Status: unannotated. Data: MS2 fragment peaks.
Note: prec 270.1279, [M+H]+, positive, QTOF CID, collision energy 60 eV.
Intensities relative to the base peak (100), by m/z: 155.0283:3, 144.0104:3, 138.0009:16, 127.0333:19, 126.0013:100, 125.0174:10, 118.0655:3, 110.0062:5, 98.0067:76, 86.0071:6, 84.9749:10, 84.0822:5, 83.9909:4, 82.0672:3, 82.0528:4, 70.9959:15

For [M+H]+ the neutral molecule weighs 270.1279 - 1.0073 = 269.1206.
My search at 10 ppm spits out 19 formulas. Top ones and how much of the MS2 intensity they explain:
C9H20FN3O3S -1.2 ppm, 9%
C12H19N3O2S +3.1 ppm, 89%
C11H21ClFNO3 +4.5 ppm, 11%
C7H20ClN7S +6.2 ppm, 42%
Top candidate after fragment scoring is C12H19N3O2S at +3.1 ppm with RDBE 5.
Taking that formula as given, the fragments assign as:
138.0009 C6H4NOS+, loss of C6H16N2O
127.0333 C5H7N2S+, loss of C7H13NO2
126.0013 C5H4NOS+, loss of C7H16N2O
125.0174 C5H5N2S+, loss of C7H15NO2
110.0062 C5H4NS+, loss of C7H16N2O2
98.0067 C4H4NS+, loss of C8H16N2O2
86.0071 C3H4NS+, loss of C9H16N2O2
ID: CC1(C)CN(C(=O)c2csc(CCN)n2)CCO1  FORMULA: C12H19N3O2S
